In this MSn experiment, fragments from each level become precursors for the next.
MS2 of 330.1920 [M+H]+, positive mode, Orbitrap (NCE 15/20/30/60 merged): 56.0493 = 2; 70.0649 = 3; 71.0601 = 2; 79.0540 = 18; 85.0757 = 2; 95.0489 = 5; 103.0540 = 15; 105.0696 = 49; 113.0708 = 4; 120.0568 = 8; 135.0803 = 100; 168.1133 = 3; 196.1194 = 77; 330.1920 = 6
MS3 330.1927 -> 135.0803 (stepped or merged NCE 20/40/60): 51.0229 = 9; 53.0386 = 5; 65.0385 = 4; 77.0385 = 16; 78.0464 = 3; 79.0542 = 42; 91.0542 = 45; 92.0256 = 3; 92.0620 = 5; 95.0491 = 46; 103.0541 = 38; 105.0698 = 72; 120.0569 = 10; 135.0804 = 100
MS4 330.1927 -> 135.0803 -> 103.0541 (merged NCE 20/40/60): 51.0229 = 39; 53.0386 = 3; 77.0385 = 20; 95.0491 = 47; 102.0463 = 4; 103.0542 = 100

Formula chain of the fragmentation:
C17H24N5O2+ -(C8H13N5O)-> C9H11O+ -(CH4O)-> C8H7+
formula: C17H23N5O2
smiles: O=C(c1cnnn1C)N1CCN(C(C)c2cccc(OC)c2)CC1
